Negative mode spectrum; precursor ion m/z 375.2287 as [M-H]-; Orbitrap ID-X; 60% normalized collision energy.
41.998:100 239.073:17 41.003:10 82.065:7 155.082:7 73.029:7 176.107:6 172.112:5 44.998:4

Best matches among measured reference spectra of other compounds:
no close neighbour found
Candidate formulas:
C21H32N2O4 (-0.6 ppm), C21H38ClFS (-1.9 ppm), C22H33FN2S (+3.0 ppm), C18H33FN2O5 (-3.7 ppm), C24H31F3 (-4.8 ppm); 17 CHNOPSFCl formulas within 5 ppm
What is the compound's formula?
C21H32N2O4
Deduce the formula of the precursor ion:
C21H31N2O4-
Name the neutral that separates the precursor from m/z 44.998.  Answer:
C20H30N2O2
Annotation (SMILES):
COC(=O)CCNC(=O)C(CC(C)C)NC(=O)c1ccc(C(C)(C)C)cc1
